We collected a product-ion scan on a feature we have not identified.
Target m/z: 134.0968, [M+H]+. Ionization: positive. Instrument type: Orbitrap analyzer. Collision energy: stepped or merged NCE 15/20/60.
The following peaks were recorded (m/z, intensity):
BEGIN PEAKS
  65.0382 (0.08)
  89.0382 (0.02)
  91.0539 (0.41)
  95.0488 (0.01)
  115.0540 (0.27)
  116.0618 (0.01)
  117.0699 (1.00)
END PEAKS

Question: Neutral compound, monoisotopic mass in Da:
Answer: 133.0891
Question: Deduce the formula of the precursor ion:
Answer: C9H12N+
Question: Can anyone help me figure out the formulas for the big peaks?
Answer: 117.0699 C9H9+; 91.0539 C7H7+
Question: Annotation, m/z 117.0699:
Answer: C9H9+
Question: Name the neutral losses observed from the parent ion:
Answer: H3N (ammonia) to 117.0699
Question: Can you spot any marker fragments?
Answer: 91.0539 = benzyl/tropylium
Question: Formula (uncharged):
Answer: C9H11N
Question: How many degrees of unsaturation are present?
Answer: 5
Question: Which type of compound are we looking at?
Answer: Organonitrogen compounds / Amines
Question: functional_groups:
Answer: primary amine; benzene ring
Question: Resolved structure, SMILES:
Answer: NC1CC1c1ccccc1
Question: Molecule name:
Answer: tranylcypromine
